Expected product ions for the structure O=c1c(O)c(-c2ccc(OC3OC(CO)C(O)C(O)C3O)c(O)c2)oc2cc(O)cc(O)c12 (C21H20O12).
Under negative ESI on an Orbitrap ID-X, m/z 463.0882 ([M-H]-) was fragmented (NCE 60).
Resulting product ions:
peaks = [
    (63.0237, 5),
    (65.0029, 8),
    (83.0135, 7),
    (91.0186, 10),
    (107.0135, 23),
    (119.0500, 97),
    (121.0292, 23),
    (135.0085, 44),
    (151.0033, 100),
    (153.0190, 18),
    (169.0139, 5),
    (178.9982, 28),
    (255.0652, 10),
    (271.0234, 8),
    (300.0259, 7),
    (301.0338, 7)
]
